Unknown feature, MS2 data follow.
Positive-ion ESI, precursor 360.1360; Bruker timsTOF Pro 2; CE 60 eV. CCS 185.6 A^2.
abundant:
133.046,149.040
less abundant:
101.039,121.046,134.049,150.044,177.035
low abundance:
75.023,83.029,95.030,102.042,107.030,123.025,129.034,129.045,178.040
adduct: [M+H]+
neutral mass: 359.1281
precursor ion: C18H19FN3O4+
fragments: 177.035 C10H6FO2+; 149.040 C9H6FO+; 133.046 C9H6F+
formula: C18H18FN3O4
rdbe: 11
smiles: COC1CC(c2nnc(C)o2)N(C(=O)C2=Cc3cc(F)ccc3OC2)C1
